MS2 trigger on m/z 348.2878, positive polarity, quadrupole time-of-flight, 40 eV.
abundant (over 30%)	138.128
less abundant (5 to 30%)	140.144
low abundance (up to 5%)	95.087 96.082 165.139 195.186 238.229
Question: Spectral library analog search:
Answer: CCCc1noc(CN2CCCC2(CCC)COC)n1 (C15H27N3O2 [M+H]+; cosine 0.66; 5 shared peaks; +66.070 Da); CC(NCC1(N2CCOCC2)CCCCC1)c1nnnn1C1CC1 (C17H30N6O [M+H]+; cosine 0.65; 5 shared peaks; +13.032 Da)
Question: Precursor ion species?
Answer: [M+H]+
Question: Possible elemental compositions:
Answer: C20H36F3N (+1.6 ppm), C18H33N7 (+2.2 ppm), C17H37N3O4 (+6.1 ppm), C19H38FNO3 (-8.8 ppm); 8 CHNOPSFCl formulas within 10 ppm
Question: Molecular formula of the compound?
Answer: C18H33N7
Question: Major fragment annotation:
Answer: 140.144 C9H18N+; 138.128 C9H16N+
Question: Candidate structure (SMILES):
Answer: CC(c1nnnn1C1CC1)N1CCC(C)(CN2CCN(C)CC2)CC1
